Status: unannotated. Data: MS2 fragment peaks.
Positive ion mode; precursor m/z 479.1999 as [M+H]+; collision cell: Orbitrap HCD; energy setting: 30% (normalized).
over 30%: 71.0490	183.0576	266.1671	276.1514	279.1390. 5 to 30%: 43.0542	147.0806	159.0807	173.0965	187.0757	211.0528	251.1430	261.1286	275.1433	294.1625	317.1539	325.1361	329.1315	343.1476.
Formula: C26H32ClFO5
Groups: ester, ketone, steroid-type tetracycle
Smiles: CCCC(=O)OC1(C(=O)CCl)C(C)CC2C3CCC4=CC(=O)C=CC4(C)C3(F)C(=O)CC21C
Name: clobetasone butyrate
